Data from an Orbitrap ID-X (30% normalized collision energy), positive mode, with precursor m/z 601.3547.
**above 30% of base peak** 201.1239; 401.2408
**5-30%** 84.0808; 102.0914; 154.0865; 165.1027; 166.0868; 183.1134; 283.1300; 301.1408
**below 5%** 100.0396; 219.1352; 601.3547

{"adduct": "[M+H]+", "neutral_mass": "600.3483", "candidate_formulas": "C30H53ClN4O4S (-0.3 ppm), C27H48N6O9 (-1.4 ppm), C30H46FN8O2P (+1.5 ppm), C29H57ClO8S (+1.9 ppm), C31H54ClF4O2P (-2.0 ppm); 149 CHNOPSFCl formulas within 5 ppm", "formula": "C27H48N6O9", "class": "Macrolactams", "np_class": "Amino acids and Peptides / Oligopeptides / Cyclic peptides", "smiles": "N1(O)CCCCCNC(=O)CCC(=O)N(O)CCCCCNC(=O)CCC(=O)N(O)CCCCCNC(=O)CCC1=O", "name": "Nocardamine", "main_family": "Streptomycetaceae"}
